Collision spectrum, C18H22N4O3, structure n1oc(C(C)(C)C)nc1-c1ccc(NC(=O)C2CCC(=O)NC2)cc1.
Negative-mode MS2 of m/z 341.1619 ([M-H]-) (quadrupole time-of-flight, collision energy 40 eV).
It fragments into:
131.0486 (19.9);
142.0404 (2.0);
143.0610 (3.5);
158.0360 (100.0);
185.0598 (2.8);
212.0829 (8.4);
256.0955 (7.8)
